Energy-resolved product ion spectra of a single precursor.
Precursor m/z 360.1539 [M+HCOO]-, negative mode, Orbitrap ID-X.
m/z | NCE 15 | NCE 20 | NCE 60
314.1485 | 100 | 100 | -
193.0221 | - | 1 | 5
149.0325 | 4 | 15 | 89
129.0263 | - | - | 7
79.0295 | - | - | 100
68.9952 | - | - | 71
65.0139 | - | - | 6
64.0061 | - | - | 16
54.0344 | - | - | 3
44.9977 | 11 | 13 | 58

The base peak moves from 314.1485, C15H19F3N3O-, at the lowest energy to 79.0295, C4H3N2-, at the highest.
Write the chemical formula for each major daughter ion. 314.1485 C15H19F3N3O-, 149.0325 C5H4F3N2-, 79.0295 C4H3N2-, 68.9952 CF3-
Which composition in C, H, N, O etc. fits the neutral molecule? C15H20F3N3O
Resolved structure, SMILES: CC(NC(=O)c1cc(C(F)(F)F)nn1C)C1CC2CCC1C2
